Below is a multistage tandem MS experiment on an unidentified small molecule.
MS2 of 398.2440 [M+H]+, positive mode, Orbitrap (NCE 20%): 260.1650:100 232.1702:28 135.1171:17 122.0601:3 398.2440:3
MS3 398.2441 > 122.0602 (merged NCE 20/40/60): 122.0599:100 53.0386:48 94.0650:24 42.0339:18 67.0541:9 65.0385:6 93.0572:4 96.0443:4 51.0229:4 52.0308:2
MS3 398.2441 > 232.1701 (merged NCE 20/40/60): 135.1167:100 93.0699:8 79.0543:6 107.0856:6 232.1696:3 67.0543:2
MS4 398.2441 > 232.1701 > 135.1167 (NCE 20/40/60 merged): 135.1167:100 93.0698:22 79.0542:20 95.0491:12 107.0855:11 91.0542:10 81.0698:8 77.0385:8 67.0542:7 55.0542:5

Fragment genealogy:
C23H32N3O3+ -(C16H24N2O2)-> C7H8NO+
C23H32N3O3+ -(C8H10N2O2)-> C15H22NO+ -(C5H7NO)-> C10H15+
Question: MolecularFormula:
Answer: C23H31N3O3
Question: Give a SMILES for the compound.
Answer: COc1ccc(CNC(=O)C2CCCN2C(=O)C23CC4CC(CC(C4)C2)C3)cn1
